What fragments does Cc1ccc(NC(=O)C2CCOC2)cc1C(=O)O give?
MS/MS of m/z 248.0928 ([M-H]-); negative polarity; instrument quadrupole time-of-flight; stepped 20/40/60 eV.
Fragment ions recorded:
[204.1030:999] (C12H14NO2-),
[114.0556:161] (C5H8NO2-),
[84.0443:108] (C4H6NO-),
[106.0651:57] (C7H8N-),
[248.0934:50] (C13H14NO4-)
Collision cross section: 178.6
